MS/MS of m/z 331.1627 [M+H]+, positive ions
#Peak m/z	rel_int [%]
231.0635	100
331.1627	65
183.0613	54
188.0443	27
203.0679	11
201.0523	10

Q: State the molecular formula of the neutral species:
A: C19H20F2N2O
Q: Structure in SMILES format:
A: Cc1cc(F)ccc1-c1ccc(C(=O)N2CCC(CN)C2)cc1F
Q: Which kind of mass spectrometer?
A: Bruker timsTOF Pro 2
Q: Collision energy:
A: 20/40/60 eV combined
Q: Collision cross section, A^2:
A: 188.9
